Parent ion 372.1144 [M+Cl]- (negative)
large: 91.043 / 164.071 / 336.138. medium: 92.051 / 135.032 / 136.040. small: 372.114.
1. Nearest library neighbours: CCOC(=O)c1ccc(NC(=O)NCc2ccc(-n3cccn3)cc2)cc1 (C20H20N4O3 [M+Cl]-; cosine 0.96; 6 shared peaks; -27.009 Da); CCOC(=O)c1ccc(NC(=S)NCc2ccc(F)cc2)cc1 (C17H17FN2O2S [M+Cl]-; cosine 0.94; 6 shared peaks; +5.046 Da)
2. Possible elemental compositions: C14H25FNO5P (-1.3 ppm), C16H26ClF2NS (+2.2 ppm), C14H25F2N3S2 (-2.4 ppm), C8H22ClF2N7O3 (+2.7 ppm), C16H23N3O3S (-3.0 ppm); 25 CHNOPSFCl formulas within 5 ppm
3. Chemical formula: C16H23N3O3S
4. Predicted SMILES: CCOC(=O)c1ccc(NC(=S)NCCN2CCOCC2)cc1
5. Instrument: Orbitrap ID-X, MSn scans merged into one pseudo-MS2
6. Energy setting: NCE 15/20/40/60 merged
